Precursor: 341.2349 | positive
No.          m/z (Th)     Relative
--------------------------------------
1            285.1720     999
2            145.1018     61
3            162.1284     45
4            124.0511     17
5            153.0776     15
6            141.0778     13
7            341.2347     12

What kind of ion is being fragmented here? [M+H]+. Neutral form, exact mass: 340.2263. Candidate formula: C20H28N4O. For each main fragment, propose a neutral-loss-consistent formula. 285.1720 C16H21N4O+; 162.1284 C11H16N+; 145.1018 C11H13+. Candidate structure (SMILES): Cc1ccc(C2CCCN2C(=O)Nc2cc(C)nn2C(C)(C)C)cc1. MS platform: Bruker timsTOF Pro 2. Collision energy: 20 eV. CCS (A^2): 184.0.
